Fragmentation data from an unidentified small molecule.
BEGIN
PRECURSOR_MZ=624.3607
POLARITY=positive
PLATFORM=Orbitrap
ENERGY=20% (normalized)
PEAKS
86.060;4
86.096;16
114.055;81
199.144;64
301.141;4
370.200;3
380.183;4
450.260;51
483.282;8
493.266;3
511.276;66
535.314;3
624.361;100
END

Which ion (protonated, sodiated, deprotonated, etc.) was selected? [M+H]+. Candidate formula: C30H49N5O9. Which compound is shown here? Destruxin D. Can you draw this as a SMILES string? CCC(C)C1NC(=O)C2CCCN2C(=O)C(CC(C)C(=O)O)OC(=O)CCNC(=O)C(C)N(C)C(=O)C(C(C)C)N(C)C1=O. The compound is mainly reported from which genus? Metarhizium.
